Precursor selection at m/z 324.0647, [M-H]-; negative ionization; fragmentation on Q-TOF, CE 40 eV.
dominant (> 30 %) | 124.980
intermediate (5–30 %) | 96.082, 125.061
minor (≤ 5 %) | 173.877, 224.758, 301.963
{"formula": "C15H16ClNO5", "smiles": "O1COc2c(Cl)cc(C(=O)NC3CCC(C(=O)O)CC3)cc21"}
